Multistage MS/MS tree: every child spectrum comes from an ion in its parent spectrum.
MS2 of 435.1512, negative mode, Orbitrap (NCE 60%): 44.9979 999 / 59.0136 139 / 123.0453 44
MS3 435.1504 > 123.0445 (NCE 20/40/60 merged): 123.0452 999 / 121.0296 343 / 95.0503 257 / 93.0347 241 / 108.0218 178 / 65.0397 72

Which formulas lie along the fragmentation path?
C18H27O12- -(C11H20O10)-> C7H7O2-
Adduct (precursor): [M+HCOO]-. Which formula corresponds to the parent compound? C17H26O10. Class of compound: Lipids and lipid-like molecules / Prenol lipids. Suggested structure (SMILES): CC(=O)OC1(C)CCC2(O)C=COC(OC3OC(CO)C(O)C(O)C3O)C21. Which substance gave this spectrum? reptoside.
